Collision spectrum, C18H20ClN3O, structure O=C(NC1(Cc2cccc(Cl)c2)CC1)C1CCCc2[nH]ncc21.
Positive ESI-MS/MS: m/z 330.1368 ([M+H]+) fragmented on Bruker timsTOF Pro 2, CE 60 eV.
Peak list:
+++ (> 30 %): 94.0655	121.0763 | ++ (5–30 %): 77.0392	80.0501	81.0452	93.0450	95.0730	104.0500	125.0157	128.0618	129.0702	130.0772
